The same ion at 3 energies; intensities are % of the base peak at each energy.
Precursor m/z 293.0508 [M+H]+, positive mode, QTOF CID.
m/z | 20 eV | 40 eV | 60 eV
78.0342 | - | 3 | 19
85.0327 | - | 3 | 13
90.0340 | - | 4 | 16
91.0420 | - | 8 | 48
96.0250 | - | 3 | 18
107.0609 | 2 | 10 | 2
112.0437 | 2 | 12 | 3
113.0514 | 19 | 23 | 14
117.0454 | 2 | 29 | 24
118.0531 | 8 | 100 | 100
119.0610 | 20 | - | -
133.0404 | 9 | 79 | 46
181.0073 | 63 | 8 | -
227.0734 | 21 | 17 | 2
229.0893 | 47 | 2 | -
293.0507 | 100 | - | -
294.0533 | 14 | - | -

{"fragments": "181.0073 C7H5N2O2S+, 113.0514 C5H6FN2+, 96.0250 C5H3FN+, 78.0342 C5H4N+", "formula": "C12H9FN4O2S", "smiles": "O=S(=O)(Nc1ccc(F)cn1)c1c[nH]c2ncccc12"}
